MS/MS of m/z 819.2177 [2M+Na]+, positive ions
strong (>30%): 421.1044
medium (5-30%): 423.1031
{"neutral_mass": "398.1146", "formula": "C20H19ClN4O3", "rdbe": "13", "instrument": "Bruker timsTOF Pro 2", "collision_energy": "40 eV", "ccs": "269.1"}
